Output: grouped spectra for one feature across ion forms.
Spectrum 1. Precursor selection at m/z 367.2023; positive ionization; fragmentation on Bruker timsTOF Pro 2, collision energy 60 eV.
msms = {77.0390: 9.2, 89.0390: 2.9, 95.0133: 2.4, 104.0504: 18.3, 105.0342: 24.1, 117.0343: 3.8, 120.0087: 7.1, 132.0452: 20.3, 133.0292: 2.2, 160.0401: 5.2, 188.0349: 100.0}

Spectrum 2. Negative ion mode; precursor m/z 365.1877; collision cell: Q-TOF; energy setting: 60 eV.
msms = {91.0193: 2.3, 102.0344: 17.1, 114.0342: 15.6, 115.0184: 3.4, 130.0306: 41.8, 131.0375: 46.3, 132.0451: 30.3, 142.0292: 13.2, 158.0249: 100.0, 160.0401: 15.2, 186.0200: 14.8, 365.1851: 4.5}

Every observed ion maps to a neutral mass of 366.1950 from 367.2023 as [M+H]+; 366.1950 from 365.1877 as [M-H]-.
Q: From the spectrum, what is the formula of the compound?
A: C22H26N2O3
Q: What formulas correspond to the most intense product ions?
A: from the [M-H]- precursor, 158.0249 C9H4NO2-; 132.0451 C8H6NO-; 131.0375 C8H5NO-; 130.0306 C8H4NO-; 114.0342 C8H4N-
Q: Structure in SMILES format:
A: O=C(c1ccc(-c2ccco2)[nH]c1=O)N1CCCC1CC1CC2CCC1C2
